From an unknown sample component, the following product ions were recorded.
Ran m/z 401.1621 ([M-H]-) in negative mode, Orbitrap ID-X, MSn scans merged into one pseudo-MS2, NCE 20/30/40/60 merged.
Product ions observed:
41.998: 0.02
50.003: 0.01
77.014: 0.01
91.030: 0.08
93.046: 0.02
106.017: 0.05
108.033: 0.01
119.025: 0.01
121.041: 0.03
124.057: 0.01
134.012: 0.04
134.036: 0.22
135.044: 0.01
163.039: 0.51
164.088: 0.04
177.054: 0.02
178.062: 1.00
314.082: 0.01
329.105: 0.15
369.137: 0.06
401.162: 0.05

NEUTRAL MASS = 402.1703
PRECURSOR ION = C20H22FN4O4-
FRAGMENTS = 369.137 C19H18FN4O3-, 178.062 C8H8N3O2-
NEUTRAL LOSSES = CH4O (methanol) to 369.137
FORMULA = C20H23FN4O4
RDBE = 11
GROUPS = amide; methoxy; benzene ring; pyrimidine; aryl fluoride
SMILES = C(COC)Cn1c(C(=O)Nc2ccc(C)c(F)c2)cc2c(=O)n(C)c(=O)n(C)c21
